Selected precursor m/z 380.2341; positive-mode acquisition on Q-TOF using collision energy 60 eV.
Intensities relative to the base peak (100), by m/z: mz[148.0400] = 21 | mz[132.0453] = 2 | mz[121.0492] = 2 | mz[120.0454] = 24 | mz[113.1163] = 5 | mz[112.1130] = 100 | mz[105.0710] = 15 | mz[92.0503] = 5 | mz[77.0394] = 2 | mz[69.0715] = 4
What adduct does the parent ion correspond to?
[M+H]+
Calculated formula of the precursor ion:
C23H30N3O2+
Precursor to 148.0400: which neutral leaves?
C15H24N2
Candidate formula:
C23H29N3O2
Can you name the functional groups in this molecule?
amide; tertiary amine; benzene ring
Predicted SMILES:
Cc1ccc(CNC(=O)c2ccccc2NC(=O)CN(C)C2CCCC2)cc1
